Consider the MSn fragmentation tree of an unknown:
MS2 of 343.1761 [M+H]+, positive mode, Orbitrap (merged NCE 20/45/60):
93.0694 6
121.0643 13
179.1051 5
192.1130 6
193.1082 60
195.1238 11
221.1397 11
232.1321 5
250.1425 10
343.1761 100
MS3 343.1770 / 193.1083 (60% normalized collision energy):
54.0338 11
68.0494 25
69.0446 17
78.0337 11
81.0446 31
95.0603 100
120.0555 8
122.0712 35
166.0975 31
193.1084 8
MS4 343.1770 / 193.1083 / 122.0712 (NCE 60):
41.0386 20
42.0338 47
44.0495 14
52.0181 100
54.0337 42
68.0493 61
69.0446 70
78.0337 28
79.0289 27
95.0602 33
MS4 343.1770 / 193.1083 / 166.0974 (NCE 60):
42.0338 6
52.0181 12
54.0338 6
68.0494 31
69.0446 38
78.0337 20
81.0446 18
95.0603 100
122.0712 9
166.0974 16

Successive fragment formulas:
C18H23N4O3+, minus C9H10O2 gives C9H13N4O+, minus C3H5NO gives C6H8N3+
C18H23N4O3+, minus C9H10O2 gives C9H13N4O+, minus CHN gives C8H12N3O+
{"formula": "C18H22N4O3", "smiles": "CC(Oc1ccccc1)C(=O)NCc1nccc(N2CCOCC2)n1"}
